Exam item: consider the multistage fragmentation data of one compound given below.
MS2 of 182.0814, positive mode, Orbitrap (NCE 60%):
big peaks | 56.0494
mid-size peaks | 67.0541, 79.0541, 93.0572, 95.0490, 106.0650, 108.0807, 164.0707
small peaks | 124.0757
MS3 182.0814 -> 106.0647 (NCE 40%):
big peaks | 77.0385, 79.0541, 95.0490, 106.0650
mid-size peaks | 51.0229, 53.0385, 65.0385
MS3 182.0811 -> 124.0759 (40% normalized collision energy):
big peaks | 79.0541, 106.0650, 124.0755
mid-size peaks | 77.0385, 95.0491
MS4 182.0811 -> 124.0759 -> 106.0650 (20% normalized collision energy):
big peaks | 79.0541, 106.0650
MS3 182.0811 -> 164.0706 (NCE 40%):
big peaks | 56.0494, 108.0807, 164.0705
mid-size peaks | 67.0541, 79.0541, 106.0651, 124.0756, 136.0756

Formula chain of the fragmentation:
C9H12NO3+ -(C2H4O3)-> C7H8N+
C9H12NO3+ -(C2H2O2)-> C7H10NO+ -(H2O)-> C7H8N+
C9H12NO3+ -(H2O)-> C9H10NO2+
Name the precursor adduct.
[M+H]+
Assigned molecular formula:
C9H11NO3
Assigned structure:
Cc1cc(C)n(C)c(=O)c1C(=O)O
